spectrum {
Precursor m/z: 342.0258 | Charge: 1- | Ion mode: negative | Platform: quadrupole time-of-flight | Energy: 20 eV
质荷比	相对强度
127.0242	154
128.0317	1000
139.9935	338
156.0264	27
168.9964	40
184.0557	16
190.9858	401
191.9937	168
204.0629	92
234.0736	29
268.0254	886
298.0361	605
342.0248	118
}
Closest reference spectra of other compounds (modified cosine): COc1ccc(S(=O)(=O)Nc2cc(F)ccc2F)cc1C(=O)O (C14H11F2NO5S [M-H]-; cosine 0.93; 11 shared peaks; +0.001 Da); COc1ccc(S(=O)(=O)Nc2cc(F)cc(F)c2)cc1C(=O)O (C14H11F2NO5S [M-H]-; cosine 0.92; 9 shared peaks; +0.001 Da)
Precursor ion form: [M-H]-
Mass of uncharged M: 343.0326
Neutral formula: C14H11F2NO5S
Rings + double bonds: 9
Tentative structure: O=C(O)c1cc(S(=O)(=O)Nc2ccc(F)c(F)c2)ccc1OC
What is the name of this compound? 5-[(3,4-difluorophenyl)sulfamoyl]-2-methoxybenzoic acid
